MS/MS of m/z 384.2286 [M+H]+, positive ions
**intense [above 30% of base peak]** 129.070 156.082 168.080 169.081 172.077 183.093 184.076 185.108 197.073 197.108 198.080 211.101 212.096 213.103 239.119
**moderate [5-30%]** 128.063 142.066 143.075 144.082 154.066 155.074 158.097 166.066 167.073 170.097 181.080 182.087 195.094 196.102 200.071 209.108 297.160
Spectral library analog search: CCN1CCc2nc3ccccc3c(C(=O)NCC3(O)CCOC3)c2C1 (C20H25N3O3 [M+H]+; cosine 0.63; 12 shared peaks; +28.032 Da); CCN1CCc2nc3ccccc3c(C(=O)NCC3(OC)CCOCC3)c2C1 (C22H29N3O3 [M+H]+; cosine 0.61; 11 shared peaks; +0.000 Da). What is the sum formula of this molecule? C22H29N3O3. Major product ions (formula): 211.101 C14H13NO+, 183.093 C12H11N2+, 156.082 C11H10N+. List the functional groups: amide; alcohol; tertiary amine; benzene ring; pyridine. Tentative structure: CCN1CCc2nc3ccccc3c(C(=O)N(C)CC3(O)CCOCC3)c2C1. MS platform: Bruker timsTOF Pro 2. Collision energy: 60 eV. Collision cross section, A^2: 195.2.
